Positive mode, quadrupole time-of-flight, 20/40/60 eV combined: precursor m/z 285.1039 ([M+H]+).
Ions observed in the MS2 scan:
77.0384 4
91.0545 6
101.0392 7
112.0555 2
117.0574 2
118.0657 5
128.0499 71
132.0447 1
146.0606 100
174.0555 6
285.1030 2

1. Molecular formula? C16H13FN2O2
2. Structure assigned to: N-(2-fluorophenyl)-2-oxo-1,2,3,4-tetrahydroquinoline-4-carboxamide
3. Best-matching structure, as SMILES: O=C1CC(C(=O)Nc2ccccc2F)c2ccccc2N1
